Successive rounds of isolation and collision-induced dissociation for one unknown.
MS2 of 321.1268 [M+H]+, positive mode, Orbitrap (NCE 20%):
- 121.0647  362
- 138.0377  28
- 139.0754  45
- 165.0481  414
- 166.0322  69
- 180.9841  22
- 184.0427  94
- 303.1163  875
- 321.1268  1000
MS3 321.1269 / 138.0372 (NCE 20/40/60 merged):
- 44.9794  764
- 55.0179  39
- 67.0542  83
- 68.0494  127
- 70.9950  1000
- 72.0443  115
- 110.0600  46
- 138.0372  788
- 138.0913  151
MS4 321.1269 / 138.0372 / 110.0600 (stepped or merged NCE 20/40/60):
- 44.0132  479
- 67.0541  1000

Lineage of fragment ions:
C16H21N2O3S+, minus C9H13NO3 gives C7H8NS+
Molecular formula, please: C16H20N2O3S. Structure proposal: O=C(Cc1csc(C2CC2)n1)NC1C2CCC(C2)C1C(=O)O.
